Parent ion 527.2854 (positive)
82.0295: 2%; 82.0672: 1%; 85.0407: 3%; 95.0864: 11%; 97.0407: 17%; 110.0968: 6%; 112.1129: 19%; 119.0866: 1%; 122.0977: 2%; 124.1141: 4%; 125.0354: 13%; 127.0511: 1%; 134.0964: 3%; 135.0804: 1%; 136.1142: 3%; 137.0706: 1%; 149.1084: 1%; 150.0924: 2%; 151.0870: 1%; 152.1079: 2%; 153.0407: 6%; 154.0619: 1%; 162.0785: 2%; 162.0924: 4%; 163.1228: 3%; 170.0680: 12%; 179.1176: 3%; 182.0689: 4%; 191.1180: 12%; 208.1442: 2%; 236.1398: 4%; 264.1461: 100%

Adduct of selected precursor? [2M+H]+
Provide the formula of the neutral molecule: C12H17N5O2
Contained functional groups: amide
Exam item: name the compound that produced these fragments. N-({[1,1'-bi(cyclopropane)]-1-yl}methyl)-1-(carbamoylmethyl)-1H-1,2,3-triazole-4-carboxamide
Molecular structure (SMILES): NC(=O)Cn1cc(C(=O)NCC2(C3CC3)CC2)nn1
MS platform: Bruker timsTOF Pro 2
Which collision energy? stepped 20/40/60 eV
Collision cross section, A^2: 233.5
